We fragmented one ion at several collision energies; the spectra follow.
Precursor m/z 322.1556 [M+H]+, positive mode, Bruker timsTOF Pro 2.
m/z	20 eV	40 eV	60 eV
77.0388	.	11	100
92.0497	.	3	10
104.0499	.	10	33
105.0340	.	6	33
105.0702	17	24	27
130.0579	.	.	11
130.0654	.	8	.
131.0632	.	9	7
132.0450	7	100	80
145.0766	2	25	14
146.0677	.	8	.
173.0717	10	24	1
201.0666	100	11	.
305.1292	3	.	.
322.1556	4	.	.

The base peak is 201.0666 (C11H9N2O2+) when the collision energy is low and 77.0388 (C6H5+) when it is high.
Formula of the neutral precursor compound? C19H19N3O2. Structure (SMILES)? Cc1ccc(CNC(=O)c2ccccc2NCc2ccon2)cc1.
